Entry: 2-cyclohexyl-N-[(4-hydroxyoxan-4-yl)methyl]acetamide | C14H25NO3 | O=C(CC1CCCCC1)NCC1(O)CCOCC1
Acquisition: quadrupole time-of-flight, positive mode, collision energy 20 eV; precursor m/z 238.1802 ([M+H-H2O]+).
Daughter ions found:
**dominant, over 30%** 238.1807 [C14H24NO2+], 208.1696 [C13H22NO+], 114.0916 [C6H12NO+], 97.1016 [C7H13+], 97.0649 [C6H9O+]
**intermediate, 5 to 30%** 142.1230 [C8H16NO+], 125.0968 [C8H13O+], 96.0806 [C6H10N+]
Ion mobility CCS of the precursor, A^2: 164.2
